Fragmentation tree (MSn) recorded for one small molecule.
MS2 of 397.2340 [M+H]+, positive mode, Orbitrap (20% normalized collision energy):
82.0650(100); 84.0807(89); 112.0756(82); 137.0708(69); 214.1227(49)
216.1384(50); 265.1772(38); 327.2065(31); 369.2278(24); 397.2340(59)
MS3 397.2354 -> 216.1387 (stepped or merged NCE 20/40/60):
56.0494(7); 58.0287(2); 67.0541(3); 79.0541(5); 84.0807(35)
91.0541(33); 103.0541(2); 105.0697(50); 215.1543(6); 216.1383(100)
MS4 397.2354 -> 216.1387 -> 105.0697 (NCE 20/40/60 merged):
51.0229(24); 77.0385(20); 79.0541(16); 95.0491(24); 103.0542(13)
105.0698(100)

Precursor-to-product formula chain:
C21H29N6O2+ -(C7H11N5O)-> C14H18NO+ -(C6H9NO)-> C8H9+
{"formula": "C21H28N6O2", "smiles": "O=C(NC1CCN(C(=O)CCc2ccccc2)CC1)C1CCc2nnnn2CC1"}
